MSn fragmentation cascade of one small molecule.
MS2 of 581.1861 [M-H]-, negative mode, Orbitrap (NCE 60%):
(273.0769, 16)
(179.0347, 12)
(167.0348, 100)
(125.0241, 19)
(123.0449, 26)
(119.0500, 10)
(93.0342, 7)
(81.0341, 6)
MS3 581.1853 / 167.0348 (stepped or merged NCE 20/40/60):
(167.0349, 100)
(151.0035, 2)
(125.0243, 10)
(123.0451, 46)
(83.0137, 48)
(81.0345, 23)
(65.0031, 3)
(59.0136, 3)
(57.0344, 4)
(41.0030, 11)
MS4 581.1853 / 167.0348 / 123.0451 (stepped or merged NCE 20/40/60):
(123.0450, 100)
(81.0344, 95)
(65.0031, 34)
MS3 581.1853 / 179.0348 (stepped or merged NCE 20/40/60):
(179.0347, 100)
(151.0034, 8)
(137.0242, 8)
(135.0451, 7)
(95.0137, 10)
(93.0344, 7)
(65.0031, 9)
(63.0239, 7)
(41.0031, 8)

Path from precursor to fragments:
C27H33O14-, minus C19H26O10 gives C8H7O4-, minus CO2 gives C7H7O2-
C27H33O14-, minus C18H26O10 gives C9H7O4-
1. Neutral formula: C27H34O14
2. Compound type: Flavonoids / Flavonoid glycosides
3. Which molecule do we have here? naringin dihydrochalcone
4. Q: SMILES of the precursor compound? CC1OC(OC2C(Oc3cc(O)c(C(=O)CCc4ccc(O)cc4)c(O)c3)OC(CO)C(O)C2O)C(O)C(O)C1O
